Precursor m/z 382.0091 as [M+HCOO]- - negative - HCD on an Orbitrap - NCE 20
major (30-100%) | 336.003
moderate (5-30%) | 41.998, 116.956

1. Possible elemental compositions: C12H5F6N3S (+0.2 ppm), C14H12ClN3OS2 (-0.4 ppm), C9H15ClF2NO4PS (-2.1 ppm), C11H7N5O6S (-2.4 ppm), C8H4F4N7O2P (+2.6 ppm); 51 CHNOPSFCl formulas within 5 ppm
2. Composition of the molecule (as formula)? C14H12ClN3OS2
3. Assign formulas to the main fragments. 336.003 C14H11ClN3OS2-, 41.998 CNO-
4. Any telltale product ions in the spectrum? 41.998 = cyanate
5. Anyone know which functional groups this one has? amide; thiophene; pyrazole; aryl chloride
6. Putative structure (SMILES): O=C(NCC(c1cccs1)n1cccn1)c1ccc(Cl)s1
